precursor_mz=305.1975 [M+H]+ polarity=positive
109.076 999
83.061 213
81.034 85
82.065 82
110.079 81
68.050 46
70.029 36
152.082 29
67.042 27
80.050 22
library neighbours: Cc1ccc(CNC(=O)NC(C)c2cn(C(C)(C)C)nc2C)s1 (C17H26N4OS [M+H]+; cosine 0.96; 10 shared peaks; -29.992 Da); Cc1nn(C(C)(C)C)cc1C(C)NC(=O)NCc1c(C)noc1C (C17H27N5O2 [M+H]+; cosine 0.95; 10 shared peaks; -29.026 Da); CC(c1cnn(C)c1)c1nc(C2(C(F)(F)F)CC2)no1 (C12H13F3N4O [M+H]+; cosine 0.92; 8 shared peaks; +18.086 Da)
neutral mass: 304.1899
candidate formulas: C16H24N4O2 (+1.0 ppm), C13H25FN4O3 (-2.8 ppm), C11H25ClN8 (+3.8 ppm), C14H29N2O3P (-4.5 ppm), C11H24F4N4O (+5.3 ppm); 13 CHNOPSFCl formulas within 10 ppm
formula: C16H24N4O2
smiles: c1ccoc1CNC(=O)NC(C)c1cn(C(C)(C)C)nc1C
instrument: Bruker timsTOF Pro 2
collision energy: 60 eV
ccs: 176.3
